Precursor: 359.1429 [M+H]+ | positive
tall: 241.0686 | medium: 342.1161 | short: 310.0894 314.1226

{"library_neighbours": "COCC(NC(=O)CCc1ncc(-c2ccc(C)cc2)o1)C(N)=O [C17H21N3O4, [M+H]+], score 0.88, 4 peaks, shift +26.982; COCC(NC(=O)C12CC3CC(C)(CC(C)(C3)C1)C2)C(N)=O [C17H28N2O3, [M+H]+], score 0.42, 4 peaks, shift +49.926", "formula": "C19H22N2O3S", "rdbe": "10", "smiles": "COCC(NC(=O)c1cc2c(s1)-c1ccccc1C(C)(C)C2)C(N)=O", "instrument": "Bruker timsTOF Pro 2", "collision_energy": "20 eV", "ccs": "207.4"}
